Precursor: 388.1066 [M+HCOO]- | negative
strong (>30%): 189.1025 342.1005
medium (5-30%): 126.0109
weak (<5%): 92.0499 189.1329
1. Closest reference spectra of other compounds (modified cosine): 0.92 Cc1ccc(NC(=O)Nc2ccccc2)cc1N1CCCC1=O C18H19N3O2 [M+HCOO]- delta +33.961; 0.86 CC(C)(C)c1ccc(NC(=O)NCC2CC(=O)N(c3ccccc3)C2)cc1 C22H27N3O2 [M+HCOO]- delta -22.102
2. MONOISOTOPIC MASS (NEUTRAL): 343.1088
3. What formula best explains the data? C18H18ClN3O2
4. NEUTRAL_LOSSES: CH2O2 (formic acid from the adduct) to 342.1005
5. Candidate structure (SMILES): O=C(Nc1ccc(C(=O)N2CCCC2)cc1)Nc1cccc(Cl)c1
6. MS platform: Orbitrap ID-X
7. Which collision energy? merged NCE 15/20/60
